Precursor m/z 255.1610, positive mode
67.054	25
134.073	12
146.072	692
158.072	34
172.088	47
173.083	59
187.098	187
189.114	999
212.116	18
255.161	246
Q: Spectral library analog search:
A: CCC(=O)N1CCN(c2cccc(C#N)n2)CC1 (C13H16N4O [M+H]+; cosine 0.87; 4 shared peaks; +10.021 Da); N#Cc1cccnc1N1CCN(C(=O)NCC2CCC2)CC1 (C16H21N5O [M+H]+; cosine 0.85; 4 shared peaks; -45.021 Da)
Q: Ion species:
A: [M+H]+
Q: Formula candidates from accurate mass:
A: C15H18N4 (+2.3 ppm), C14H23ClN2 (-4.9 ppm), C9H20F2N4O2 (-6.7 ppm); 10 CHNOPSFCl formulas within 10 ppm
Q: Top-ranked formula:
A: C15H18N4
Q: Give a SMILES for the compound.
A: N#Cc1cccnc1N1CCN(C(C)(C)C#C)CC1
Q: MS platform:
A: Bruker timsTOF Pro 2
Q: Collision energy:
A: 20 eV
Q: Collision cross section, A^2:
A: 160.3
